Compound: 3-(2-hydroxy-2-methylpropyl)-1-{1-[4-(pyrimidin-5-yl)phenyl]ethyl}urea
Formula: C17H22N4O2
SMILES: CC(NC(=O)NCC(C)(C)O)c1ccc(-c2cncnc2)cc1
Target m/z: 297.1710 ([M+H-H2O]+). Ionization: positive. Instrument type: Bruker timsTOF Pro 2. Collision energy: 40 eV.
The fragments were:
72.081=36 = C4H10N+ | 115.054=5 | 115.086=5 = C5H11N2O+ | 127.054=7 | 128.062=18 | 129.070=61 | 142.064=3 | 154.063=2 | 155.073=2 | 156.081=54 | 168.068=31 = C11H8N2+ | 181.077=3 = C12H9N2+ | 183.092=100 = C12H11N2+
CCS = 177.8
